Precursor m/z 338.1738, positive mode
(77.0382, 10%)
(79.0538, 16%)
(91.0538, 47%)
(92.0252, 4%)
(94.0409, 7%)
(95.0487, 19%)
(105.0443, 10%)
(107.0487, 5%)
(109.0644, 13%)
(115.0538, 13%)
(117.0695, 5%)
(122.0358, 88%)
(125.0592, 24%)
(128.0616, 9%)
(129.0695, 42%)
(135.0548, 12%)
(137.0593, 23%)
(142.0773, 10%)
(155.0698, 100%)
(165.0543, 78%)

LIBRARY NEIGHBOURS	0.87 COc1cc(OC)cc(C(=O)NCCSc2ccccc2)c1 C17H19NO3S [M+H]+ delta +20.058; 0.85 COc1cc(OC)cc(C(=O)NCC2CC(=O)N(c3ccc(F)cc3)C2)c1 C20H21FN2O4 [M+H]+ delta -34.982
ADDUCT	[M+H]+
NEUTRAL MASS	337.1678
CANDIDATE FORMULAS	C16H23F4NO2 (+0.1 ppm), C21H23NO3 (-3.8 ppm), C17H19N7O (+4.2 ppm), C9H20F5N7O (+4.7 ppm); 21 CHNOPSFCl formulas within 5 ppm
FORMULA	C21H23NO3
GROUPS	amide; methoxy; benzene ring
SMILES	COc1cc(OC)cc(C(=O)N2CC3(CC(c4ccccc4)C3)C2)c1
INSTRUMENT	Orbitrap ID-X
COLLISION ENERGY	NCE 60%
